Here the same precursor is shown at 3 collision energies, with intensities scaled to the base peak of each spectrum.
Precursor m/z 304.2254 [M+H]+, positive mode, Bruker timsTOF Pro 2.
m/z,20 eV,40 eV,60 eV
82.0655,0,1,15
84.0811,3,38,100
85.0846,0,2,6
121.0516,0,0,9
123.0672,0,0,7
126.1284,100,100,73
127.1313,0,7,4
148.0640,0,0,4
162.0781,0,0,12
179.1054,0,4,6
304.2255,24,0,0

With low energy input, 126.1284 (C8H16N+) is the prominent product ion; with high energy input, 84.0811 (C5H10N+) is.
What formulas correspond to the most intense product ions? 162.0781 C7H8N5+; 126.1284 C8H16N+; 84.0811 C5H10N+; 82.0655 C5H8N+
Which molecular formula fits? C15H25N7
2D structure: CC(C)N1CCC(N(C)c2nc(N)c3cnn(C)c3n2)CC1
Name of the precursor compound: N1,6-dimethyl-N6-[1-(propan-2-yl)piperidin-4-yl]-1H-pyrazolo[3,4-d]pyrimidine-4,6-diamine
